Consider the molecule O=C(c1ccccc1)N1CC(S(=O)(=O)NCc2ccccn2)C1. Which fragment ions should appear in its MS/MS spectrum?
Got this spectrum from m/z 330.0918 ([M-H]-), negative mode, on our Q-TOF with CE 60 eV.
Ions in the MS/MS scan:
Major: m/z 63.962 / 77.040
Moderate: m/z 64.971 / 105.045 / 117.049 / 120.054 / 133.066
CCS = 181.8
